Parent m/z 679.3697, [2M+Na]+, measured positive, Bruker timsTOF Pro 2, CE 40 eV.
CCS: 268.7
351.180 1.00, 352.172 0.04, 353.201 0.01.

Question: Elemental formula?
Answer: C18H24N4O2
Question: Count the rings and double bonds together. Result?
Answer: 9
